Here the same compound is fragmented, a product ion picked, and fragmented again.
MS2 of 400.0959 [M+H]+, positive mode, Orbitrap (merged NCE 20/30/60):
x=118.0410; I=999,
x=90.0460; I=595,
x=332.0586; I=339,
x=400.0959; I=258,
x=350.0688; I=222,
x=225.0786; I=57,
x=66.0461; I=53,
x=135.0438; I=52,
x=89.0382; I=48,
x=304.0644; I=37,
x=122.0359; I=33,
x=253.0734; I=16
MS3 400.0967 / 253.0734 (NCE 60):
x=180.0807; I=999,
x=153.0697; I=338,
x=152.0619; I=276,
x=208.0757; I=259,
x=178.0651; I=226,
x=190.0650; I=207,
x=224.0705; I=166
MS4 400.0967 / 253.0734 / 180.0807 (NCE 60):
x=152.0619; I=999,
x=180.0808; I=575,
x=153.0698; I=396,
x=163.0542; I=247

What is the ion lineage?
C19H18N3O5S+, minus C4H7N2O2S gives C15H11NO3+
FORMULA: C19H17N3O5S
SMILES: S(C)(=O)(=O)c1cc(NC(=O)c2ccc(Cn3cccn3)cc2)cc(C(=O)O)c1
